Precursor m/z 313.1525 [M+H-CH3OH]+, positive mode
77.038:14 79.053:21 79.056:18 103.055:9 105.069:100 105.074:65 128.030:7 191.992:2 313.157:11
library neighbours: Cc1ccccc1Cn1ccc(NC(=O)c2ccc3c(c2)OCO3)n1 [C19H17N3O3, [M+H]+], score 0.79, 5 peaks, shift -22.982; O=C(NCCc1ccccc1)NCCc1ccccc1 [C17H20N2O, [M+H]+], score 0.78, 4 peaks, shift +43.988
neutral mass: 344.1712
formula: C17H23F3N2O2
precursor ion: C16H20F3N2O+
fragments: 128.030 C6H4F2N+, 105.069 C8H9+, 103.055 C8H7+, 79.053 C6H7+, 77.038 C6H5+
rdbe: 6
name: N-(1-{[3-(methoxymethyl)phenyl]methyl}-6-(trifluoromethyl)piperidin-3-yl)acetamide
smiles: c1ccc(COC)cc1CN1CC(NC(C)=O)CCC1C(F)(F)F
instrument: Bruker timsTOF Pro 2
collision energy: stepped 20/40/60 eV
ccs: 158.5
